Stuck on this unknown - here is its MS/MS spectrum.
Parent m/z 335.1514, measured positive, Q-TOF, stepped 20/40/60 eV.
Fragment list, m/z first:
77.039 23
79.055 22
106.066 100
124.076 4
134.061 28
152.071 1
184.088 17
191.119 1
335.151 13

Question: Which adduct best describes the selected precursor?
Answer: [M+H]+
Question: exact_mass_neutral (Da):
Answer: 334.1430
Question: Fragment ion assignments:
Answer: 184.088 C11H10N3+; 134.061 C8H8NO+; 106.066 C7H8N+; 79.055 C6H7+; 77.039 C6H5+
Question: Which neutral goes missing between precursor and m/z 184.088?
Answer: C8H9NO2
Question: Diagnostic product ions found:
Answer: 77.039 = phenyl
Question: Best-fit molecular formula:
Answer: C19H18N4O2
Question: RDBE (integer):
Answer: 13
Question: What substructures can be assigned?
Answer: amide; benzene ring; pyridine
Question: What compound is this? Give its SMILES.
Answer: Cc1ccc(-c2nc(-c3ccc(C(=O)NC4CC4)cc3)no2)nc1C
